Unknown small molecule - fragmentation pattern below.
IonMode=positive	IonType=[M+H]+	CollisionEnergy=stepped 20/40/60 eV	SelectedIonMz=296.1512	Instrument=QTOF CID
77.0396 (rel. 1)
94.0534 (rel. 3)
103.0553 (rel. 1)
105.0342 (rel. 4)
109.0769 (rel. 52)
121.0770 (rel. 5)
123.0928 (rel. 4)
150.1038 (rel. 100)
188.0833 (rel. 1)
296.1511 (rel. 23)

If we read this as [M+H]+, the neutral should be 296.1512 - 1.0073 = 295.1439 Da.
Formula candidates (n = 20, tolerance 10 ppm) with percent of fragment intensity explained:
C13H18FN5O2 -1.8 ppm, 100%
C16H17N5O +2.1 ppm, 100%
C14H22N3O2P -3.5 ppm, 100%
Result: C16H17N5O (+2.1 ppm, RDBE 11). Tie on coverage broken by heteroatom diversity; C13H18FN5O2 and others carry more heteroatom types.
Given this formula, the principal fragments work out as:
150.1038 C8H12N3+, loss of C8H6N2O
123.0928 C7H11N2+, loss of C9H7N3O
121.0770 C7H9N2+, loss of C9H9N3O
109.0769 C6H9N2+, loss of C10H9N3O
For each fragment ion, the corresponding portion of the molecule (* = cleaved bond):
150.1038 *CN1CCc2c(ncn2C)C1
123.0928 *CCc1c(C*)ncn1C
121.0770 *CCc1c(C*)ncn1C
Compound: Cn1cnc2c1CCN(Cc1nnc(-c3ccccc3)o1)C2; Formula: C16H17N5O
